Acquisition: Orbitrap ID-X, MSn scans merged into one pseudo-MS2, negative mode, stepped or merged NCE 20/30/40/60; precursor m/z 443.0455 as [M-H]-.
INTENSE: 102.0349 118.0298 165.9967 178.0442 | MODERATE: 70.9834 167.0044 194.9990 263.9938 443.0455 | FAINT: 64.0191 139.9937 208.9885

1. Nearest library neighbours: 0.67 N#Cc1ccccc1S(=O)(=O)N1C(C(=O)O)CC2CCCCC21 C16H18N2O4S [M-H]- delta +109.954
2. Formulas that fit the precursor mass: C10H19Cl2N10O2PS (0.0 ppm), C17H15F3N4O3S2 (-2.2 ppm), C15H15F3O12 (+2.7 ppm), C13H27Cl2O8PS (-3.0 ppm), C13H19Cl2FN6O4S (-4.9 ppm); 191 CHNOPSFCl formulas within 5 ppm
3. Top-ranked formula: C17H15F3N4O3S2
4. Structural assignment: Cc1nnc2sc(C(=O)NCc3ccc(S(=O)(=O)C(F)(F)F)cc3)c(N)c2c1C
